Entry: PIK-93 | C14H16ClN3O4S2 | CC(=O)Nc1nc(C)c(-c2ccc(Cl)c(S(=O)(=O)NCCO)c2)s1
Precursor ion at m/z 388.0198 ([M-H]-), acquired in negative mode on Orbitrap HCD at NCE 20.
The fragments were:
388.0177	100	C14H15ClN3O4S2-
352.0412	14	C14H14N3O4S2-
346.0074	5	C12H13ClN3O3S2-
281.0144	5
295.0203	3
259.0533	3
310.0311	2
